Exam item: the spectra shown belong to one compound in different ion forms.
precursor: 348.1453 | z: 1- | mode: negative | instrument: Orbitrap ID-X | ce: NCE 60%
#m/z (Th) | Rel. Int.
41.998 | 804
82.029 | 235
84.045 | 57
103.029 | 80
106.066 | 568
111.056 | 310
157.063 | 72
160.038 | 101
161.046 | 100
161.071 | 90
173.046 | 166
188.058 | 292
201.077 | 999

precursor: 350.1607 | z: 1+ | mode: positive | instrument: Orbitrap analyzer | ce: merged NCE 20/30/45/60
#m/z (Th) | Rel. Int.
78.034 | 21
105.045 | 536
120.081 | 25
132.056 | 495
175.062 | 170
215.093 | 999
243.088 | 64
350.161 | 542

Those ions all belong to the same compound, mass 349.1526 from 348.1453 as [M-H]-, 349.1534 from 350.1607 as [M+H]+.
Empirical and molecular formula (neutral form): C19H19N5O2
Identify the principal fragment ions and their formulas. from the [M+H]+ precursor, 243.088 C12H11N4O2+, 215.093 C11H11N4O+, 175.062 C8H7N4O+
Proposed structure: Cc1ccccc1NC(=O)Cn1nc(-c2cccnc2)n(C2CC2)c1=O
